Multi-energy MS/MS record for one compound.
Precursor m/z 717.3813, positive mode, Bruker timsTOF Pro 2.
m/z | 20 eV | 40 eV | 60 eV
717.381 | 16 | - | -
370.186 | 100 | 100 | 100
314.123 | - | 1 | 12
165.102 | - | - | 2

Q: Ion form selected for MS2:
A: [2M+Na]+
Q: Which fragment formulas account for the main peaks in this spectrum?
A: 370.186 C17H25N5NaO3+, 314.123 C13H17N5NaO3+
Q: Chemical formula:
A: C17H25N5O3
Q: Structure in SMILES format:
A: COC1CC(c2nc(C)no2)N(C(=O)c2cc(C)n(C(C)(C)C)n2)C1
